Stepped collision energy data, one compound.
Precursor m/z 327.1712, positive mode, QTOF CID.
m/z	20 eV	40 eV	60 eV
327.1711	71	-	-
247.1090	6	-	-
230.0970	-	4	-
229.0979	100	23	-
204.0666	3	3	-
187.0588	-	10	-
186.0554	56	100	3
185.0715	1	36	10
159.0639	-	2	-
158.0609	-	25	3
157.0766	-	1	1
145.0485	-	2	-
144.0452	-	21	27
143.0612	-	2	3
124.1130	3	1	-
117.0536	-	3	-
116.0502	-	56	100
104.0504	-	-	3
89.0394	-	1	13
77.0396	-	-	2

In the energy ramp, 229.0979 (C13H13N2O2+) starts as the base peak and 116.0502 (C8H6N+) ends as it.
ADDUCT	[M+H]+
FRAGMENTS	229.0979 C13H13N2O2+; 186.0554 C11H8NO2+; 185.0715 C11H9N2O+; 158.0609 C10H8NO+; 144.0452 C9H6NO+; 116.0502 C8H6N+
FORMULA	C19H22N2O3
NAME	4-(5-methyl-2-phenyl-1,3-oxazole-4-carbonyl)-octahydro-2H-1,4-benzoxazine
SMILES	Cc1oc(-c2ccccc2)nc1C(=O)N1CCOC2CCCCC21
